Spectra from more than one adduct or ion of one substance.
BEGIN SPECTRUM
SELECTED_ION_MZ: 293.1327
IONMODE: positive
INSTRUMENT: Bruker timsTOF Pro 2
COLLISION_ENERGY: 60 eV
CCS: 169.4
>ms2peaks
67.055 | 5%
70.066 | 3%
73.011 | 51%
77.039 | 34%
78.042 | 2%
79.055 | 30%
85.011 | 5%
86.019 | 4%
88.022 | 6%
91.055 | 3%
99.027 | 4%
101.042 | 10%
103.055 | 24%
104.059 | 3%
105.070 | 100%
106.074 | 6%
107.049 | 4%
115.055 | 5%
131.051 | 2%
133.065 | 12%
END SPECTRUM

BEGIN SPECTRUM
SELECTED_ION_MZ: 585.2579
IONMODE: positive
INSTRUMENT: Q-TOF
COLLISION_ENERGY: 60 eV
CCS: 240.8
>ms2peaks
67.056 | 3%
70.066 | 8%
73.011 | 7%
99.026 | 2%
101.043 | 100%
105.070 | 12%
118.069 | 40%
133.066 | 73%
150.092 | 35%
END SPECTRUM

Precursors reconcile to 292.1254 from 293.1327 as [M+H]+, 292.1253 from 585.2579 as [2M+H]+.
Q: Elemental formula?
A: C15H20N2O2S
Q: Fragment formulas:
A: from the [2M+H]+ precursor, 150.092 C9H12NO+; 133.066 C9H9O+; 118.069 C5H12NS+; 105.070 C8H9+; 101.043 C5H9S+
Q: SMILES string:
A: CSC1(CNC(=O)NC2COc3ccccc3C2)CC1
